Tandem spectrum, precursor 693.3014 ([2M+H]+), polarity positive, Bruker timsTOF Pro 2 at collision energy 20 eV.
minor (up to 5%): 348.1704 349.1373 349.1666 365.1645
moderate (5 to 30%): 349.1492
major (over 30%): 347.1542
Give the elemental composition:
C17H22N4O2S
